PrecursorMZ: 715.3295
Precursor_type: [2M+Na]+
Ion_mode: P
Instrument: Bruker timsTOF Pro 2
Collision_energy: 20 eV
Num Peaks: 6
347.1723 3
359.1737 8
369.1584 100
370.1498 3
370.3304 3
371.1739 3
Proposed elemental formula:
C19H23FN2O3
Determine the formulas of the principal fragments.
369.1584 C19H23FN2NaO3+
